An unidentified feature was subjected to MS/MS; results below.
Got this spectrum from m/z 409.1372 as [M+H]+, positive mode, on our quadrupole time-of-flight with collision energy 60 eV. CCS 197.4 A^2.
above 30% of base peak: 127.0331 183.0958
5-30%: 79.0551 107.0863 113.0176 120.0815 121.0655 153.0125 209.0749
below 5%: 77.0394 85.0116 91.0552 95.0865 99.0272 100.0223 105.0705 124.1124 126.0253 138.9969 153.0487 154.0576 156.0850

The [M+H]+ assignment implies a neutral mass of 409.1372 - 1.0073 = 408.1299 Da.
A 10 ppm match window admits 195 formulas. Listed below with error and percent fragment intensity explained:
C20H19F3N2O4 +0.6 ppm, 100%
C26H20N2OS +0.7 ppm, 100%
C18H24N4O3S2 +2.3 ppm, 100%
The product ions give C18H24N4O3S2 and C20H19F3N2O4 the same support; formula: C18H24N4O3S2 (+2.3 ppm, RDBE 9).
Fragment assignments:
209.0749 C10H13N2OS+, loss of C8H12N2O2S
183.0958 C9H15N2S+, loss of C9H10N2O3S
153.0487 C7H9N2S+, loss of C11H16N2O3S
153.0125 C6H5N2OS+, loss of C12H20N2O2S
127.0331 C5H7N2S+, loss of C13H18N2O3S
120.0815 C8H10N+, loss of C10H15N3O3S2
113.0176 C4H5N2S+, loss of C14H20N2O3S
107.0863 C8H11+, loss of C10H14N4O3S2
91.0552 C7H7+, loss of C11H18N4O3S2; benzyl/tropylium
Which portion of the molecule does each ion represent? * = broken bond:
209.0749 *C(=O)Nc1nc2c(s1)CC(CC)CC2
183.0958 *Nc1nc2c(s1)CC(CC)CC2
153.0487 *Nc1nc2c(s1)CC(*)CC2
120.0815 *NCc1ccc(*)cc1C
Correct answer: s1c(NC(=O)NCc2ccc(S(N)(=O)=O)cc2C)nc2c1CC(CC)CC2 with formula C18H24N4O3S2
